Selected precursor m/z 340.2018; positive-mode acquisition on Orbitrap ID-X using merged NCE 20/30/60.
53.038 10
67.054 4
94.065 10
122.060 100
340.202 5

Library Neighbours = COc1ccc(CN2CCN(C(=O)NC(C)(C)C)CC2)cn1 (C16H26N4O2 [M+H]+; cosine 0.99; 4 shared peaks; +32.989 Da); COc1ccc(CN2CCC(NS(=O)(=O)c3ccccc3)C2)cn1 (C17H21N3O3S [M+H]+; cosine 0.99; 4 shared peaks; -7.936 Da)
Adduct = [M+H]+
Neutral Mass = 339.1947
Candidate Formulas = C20H25N3O2 (-0.5 ppm), C17H29ClF3N (+1.4 ppm), C12H29N5O4S (+1.5 ppm), C17H26FN3O3 (-3.8 ppm); 13 CHNOPSFCl formulas within 5 ppm
Formula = C20H25N3O2
Fragments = 122.060 C7H8NO+, 94.065 C6H8N+, 67.054 C5H7+, 53.038 C4H5+
Smiles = COc1ccc(CN2CCN(C(=O)CCc3ccccc3)CC2)cn1
Name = 1-{4-[(6-METHOXYPYRIDIN-3-YL)METHYL]PIPERAZIN-1-YL}-3-PHENYLPROPAN-1-ONE
